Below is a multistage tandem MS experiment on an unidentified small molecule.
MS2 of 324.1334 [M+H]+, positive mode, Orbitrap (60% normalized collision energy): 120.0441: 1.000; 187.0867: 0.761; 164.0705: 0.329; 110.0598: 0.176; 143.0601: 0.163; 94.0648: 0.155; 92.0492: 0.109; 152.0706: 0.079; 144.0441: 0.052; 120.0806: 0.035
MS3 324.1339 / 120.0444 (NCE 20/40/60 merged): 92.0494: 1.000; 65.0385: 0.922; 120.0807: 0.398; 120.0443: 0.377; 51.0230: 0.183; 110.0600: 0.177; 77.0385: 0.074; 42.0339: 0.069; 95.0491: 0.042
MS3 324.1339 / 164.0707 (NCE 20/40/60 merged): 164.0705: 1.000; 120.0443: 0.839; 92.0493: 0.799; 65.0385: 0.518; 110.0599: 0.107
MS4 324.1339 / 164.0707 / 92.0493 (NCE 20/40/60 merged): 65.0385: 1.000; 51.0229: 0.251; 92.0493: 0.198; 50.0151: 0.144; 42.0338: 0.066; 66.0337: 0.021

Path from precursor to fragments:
C18H18N3O3+, minus C11H12N2O2 gives C7H6NO+
C18H18N3O3+, minus C9H8N2O gives C9H10NO2+, minus C3H4O2 gives C6H6N+
Composition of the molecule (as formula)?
C18H17N3O3
Putative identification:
2-(2-methyl-4-oxo-3(4H)-quinazolinyl)ethyl 6-methylnicotinate
2D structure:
Cc1ccc(C(=O)OCCn2c(C)nc3ccccc3c2=O)cn1
